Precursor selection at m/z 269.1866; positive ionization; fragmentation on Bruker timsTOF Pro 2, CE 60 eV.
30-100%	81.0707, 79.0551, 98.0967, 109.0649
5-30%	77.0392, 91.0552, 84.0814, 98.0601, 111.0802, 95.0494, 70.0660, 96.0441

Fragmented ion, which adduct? [M+H]+. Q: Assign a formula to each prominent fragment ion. 109.0649 C7H9O+; 98.0967 C6H12N+; 81.0707 C6H9+; 79.0551 C6H7+; 77.0392 C6H5+. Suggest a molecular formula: C14H24N2O3. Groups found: amide, lactam, alcohol, piperidine. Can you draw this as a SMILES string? CC1CCN(C(=O)CCC2(C)CCC(=O)N2)CC1O. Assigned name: 5-[3-(3-hydroxy-4-methylpiperidin-1-yl)-3-oxopropyl]-5-methylpyrrolidin-2-one.
